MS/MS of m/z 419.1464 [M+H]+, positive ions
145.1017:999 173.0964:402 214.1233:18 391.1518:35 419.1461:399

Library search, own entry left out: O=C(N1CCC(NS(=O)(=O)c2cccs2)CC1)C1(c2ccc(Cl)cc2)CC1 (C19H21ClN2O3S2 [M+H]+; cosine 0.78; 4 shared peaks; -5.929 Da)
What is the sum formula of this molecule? C21H26N2O3S2
Assign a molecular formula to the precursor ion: C21H27N2O3S2+
Putative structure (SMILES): c1(C2(C(=O)N3CCC(NS(=O)(=O)c4cccs4)CC3)CC2)cc(C)cc(C)c1
Instrument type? Bruker timsTOF Pro 2
CE: 20 eV
Collision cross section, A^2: 200.7
